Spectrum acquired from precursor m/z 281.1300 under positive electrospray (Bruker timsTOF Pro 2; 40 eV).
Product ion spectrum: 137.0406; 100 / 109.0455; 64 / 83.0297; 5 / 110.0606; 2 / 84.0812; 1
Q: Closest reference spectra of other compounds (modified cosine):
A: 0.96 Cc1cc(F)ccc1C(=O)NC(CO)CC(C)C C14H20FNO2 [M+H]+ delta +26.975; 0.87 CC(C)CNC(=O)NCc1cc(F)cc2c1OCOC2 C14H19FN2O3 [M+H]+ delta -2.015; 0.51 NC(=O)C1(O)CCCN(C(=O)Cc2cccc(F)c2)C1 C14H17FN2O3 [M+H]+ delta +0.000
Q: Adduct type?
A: [M+H]+
Q: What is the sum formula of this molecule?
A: C14H17FN2O3
Q: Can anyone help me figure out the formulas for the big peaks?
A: 137.0406 C8H6FO+; 109.0455 C7H6F+
Q: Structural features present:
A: amide, alcohol, benzene ring, piperidine, aryl fluoride
Q: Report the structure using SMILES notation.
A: Cc1cc(F)cc(C(=O)N2CCCC(O)(C(N)=O)C2)c1
